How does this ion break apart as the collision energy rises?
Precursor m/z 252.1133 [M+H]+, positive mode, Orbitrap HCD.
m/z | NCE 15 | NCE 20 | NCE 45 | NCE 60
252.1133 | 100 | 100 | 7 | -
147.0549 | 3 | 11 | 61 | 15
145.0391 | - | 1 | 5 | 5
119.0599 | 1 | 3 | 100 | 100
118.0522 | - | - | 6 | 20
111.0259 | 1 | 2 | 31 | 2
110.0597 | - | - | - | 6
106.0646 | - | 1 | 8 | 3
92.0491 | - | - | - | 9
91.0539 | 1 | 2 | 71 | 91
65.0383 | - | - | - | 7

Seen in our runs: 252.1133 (C15H14N3O+) tops the low-energy scan, 119.0599 (C7H7N2+) tops the high-energy scan.
{"formula": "C15H13N3O", "smiles": "n1cccc2c(C(=O)NCc3ccccc3)c[nH]c12"}
